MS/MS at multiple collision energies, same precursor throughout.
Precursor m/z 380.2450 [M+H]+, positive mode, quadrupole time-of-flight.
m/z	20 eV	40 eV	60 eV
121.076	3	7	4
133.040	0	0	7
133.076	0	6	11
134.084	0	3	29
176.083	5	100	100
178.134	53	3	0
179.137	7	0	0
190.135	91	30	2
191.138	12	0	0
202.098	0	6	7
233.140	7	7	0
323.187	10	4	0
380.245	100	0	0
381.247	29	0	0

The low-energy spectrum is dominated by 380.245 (C22H30N5O+), the high-energy spectrum by 176.083 (C9H10N3O+).
{"formula": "C22H29N5O", "smiles": "Cc1ccc2c(c1)CCN(C(=O)NCc1ccc(N3CCN(C)CC3)nc1)C2", "name": "6-methyl-N-{[6-(4-methylpiperazin-1-yl)pyridin-3-yl]methyl}-1,2,3,4-tetrahydroisoquinoline-2-carboxamide"}
